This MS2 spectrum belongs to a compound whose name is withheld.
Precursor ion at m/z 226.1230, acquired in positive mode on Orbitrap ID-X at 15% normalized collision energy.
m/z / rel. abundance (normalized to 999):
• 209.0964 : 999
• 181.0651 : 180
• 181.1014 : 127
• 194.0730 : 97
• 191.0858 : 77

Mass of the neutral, [M+H]+ basis: 226.1230 - 1.0073 = 225.1157 Da
Of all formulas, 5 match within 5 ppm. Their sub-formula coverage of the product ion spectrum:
C7H17ClFN5 +0.3 ppm, 86%
C15H15NO +1.6 ppm, 95%
C5H13F2N7O +3.4 ppm, 95%
C12H16FNO2 -3.5 ppm, 0%
Tied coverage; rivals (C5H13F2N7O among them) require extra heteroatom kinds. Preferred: C15H15NO, +1.6 ppm, RDBE 9.
The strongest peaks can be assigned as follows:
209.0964 C15H13O+, loss of ammonia (H3N)
194.0730 C14H10O+, loss of CH6N
191.0858 C15H11+, loss of H5NO
181.1014 C14H13+, loss of CH3NO
181.0651 C13H9O+, loss of C2H7N
Product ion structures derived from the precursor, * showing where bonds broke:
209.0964 *C1CC1c1ccc(-c2cccc(O)c2)cc1
194.0730 *CC(*)c1ccc(-c2cccc(O)c2)cc1
191.0858 *c1cccc(-c2ccc(C3CC3*)cc2)c1
181.0651 *C(*)c1ccc(-c2cccc(O)c2)cc1
Record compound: OG-L002 [C15H15NO] NC1CC1c1ccc(-c2cccc(O)c2)cc1
